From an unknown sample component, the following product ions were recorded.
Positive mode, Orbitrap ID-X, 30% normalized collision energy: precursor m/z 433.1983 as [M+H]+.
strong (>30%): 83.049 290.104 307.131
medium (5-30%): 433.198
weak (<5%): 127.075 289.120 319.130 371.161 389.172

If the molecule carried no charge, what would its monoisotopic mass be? 432.1910. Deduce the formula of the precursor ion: C23H25N6O3+. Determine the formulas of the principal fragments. 319.130 C17H15N6O+; 307.131 C16H15N6O+; 290.104 C16H12N5O+; 127.075 C7H11O2+; 83.049 C5H7O+. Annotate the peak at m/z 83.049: C5H7O+. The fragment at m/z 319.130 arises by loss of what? C6H10O2. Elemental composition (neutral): C23H24N6O3. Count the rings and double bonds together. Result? 15. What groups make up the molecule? amide; benzene ring; piperidine; pyrazole. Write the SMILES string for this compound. O=C(CCc1nnc2c3cc(-c4ccccc4)nn3ccn12)N1CCC2(CC1)OCCO2.
